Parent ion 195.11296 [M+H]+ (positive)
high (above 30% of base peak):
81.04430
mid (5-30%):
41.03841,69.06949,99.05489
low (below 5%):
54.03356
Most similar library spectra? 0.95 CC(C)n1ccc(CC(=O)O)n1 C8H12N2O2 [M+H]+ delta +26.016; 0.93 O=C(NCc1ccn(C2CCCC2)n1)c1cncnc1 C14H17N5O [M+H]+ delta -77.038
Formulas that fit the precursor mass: C10H14N2O2 (+0.8 ppm)
Q: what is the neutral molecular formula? C10H14N2O2
Assigned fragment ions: 99.05489 C4H7N2O+; 81.04430 C4H5N2+; 69.06949 C5H9+
Which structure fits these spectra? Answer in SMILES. O=C(O)Cc1ccn(C2CCCC2)n1
Instrument: Orbitrap ID-X
Energy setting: 60% (normalized)
